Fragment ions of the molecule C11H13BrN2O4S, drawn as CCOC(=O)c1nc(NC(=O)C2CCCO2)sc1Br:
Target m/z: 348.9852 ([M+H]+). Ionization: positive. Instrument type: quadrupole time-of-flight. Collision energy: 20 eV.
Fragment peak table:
strong (>30%): 302.9444 [C9H8BrN2O3S+]
medium (5-30%): 348.9858 [C11H14BrN2O4S+] 320.9550 [C9H10BrN2O4S+] 250.9494 [C6H8BrN2O2S+]
weak (<5%): 71.0501 [C4H7O+] 204.9070 [C4H2BrN2OS+]
CCS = 236.2
